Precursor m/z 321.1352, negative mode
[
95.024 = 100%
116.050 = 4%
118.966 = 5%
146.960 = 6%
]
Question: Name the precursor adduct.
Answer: [M-H]-
Question: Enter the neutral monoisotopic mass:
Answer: 322.1430
Question: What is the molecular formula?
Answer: C18H18N4O2
Question: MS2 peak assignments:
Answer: 116.050 C8H6N-
Question: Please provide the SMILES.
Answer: O=C(c1cc2ccccc2[nH]1)N1CCCC(Oc2cnccn2)C1
Question: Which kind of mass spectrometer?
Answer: Orbitrap ID-X
Question: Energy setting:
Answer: 60% (normalized)
